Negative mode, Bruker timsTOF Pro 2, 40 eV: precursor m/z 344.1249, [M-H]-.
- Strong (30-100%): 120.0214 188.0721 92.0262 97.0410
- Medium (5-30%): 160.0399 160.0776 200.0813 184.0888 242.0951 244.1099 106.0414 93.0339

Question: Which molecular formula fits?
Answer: C17H19N3O5
Question: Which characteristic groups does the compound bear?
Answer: carboxylic acid, amide, benzene ring, pyrrolidine
Question: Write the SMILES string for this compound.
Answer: CCc1nc(COc2ccc(C(=O)N3CCCC3C(=O)O)cc2)no1
Question: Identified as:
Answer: 1-{4-[(5-ethyl-1,2,4-oxadiazol-3-yl)methoxy]benzoyl}pyrrolidine-2-carboxylic acid
